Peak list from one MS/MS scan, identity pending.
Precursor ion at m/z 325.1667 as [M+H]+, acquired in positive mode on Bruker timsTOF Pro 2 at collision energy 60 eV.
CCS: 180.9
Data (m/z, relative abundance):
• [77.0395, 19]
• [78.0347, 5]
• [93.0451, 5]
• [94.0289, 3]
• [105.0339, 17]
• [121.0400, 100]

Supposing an [M+H]+ ion, M works out to 325.1667 - 1.0073 = 324.1594 Da.
Accurate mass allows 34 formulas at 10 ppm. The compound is C18H20N4O2 (+2.5 ppm, 11 rings plus double bonds).
Top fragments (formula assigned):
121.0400 C6H5N2O+, loss of C12H16N2O
105.0339 C7H5O+, loss of C11H16N4O; benzoyl
94.0289 C5H4NO+, loss of C13H17N3O
93.0451 C5H5N2+, loss of C13H16N2O2
78.0347 C5H4N+, loss of C13H17N3O2
77.0395 C6H5+, loss of C12H16N4O2; phenyl
Fragment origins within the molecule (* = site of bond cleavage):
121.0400 *C(=O)Nc1cccnc1
105.0339 *C(=O)c1ccccc1
93.0451 *Nc1cccnc1
78.0347 *c1cccnc1
Conclusion: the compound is O=C(NC1CCN(C(=O)Nc2cccnc2)CC1)c1ccccc1, formula C18H20N4O2.
